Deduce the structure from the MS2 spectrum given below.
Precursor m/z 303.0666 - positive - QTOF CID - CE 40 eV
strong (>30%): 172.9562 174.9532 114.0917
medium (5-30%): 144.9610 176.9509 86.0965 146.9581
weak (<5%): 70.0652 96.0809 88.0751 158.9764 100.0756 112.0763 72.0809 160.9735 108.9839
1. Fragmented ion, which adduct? [M+H]+
2. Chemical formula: C13H16Cl2N2O2
3. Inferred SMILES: CN1CCOC(CNC(=O)c2ccc(Cl)cc2Cl)C1
